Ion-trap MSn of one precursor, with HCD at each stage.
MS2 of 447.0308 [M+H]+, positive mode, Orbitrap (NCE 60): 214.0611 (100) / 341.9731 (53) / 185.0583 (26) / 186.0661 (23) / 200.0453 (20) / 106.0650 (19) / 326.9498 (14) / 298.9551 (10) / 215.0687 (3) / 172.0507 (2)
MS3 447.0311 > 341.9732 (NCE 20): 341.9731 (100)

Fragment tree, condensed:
C18H16IN4O2+ -(C7H7N)-> C11H9IN3O2+
Assigned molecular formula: C18H15IN4O2. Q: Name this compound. (R)-7-iodo-8-methoxy-1-(1-(pyridin-2-yl)ethyl)-1H-imidazo[4,5-c]quinolin-2(3H)-one. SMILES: COc1cc2c(cc1I)ncc1[nH]c(=O)n(C(C)c3ccccn3)c12.
